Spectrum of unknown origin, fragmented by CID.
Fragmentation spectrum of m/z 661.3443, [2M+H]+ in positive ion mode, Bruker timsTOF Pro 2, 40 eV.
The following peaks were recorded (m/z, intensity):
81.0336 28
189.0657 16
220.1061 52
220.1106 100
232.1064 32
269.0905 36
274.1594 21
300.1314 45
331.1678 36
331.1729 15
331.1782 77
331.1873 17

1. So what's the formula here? C17H22N4O3
2. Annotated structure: CN(Cc1ccco1)C(=O)C1CCC(=O)N(C)C1c1ccnn1C
